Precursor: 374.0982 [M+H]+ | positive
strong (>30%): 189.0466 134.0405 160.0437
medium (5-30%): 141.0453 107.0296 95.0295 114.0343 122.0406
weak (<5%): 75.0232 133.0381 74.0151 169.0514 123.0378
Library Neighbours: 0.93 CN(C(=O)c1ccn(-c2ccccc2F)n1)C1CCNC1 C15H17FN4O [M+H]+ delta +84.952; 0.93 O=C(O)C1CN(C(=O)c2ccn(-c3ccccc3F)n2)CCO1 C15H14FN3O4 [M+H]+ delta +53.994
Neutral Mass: 373.0896
Formula: C18H16FN3O3S
Smiles: CN(C(=O)c1ccn(-c2ccccc2F)n1)c1ccc(S(C)(=O)=O)cc1
Instrument: Bruker timsTOF Pro 2
Collision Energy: 60 eV
Ccs: 190.4
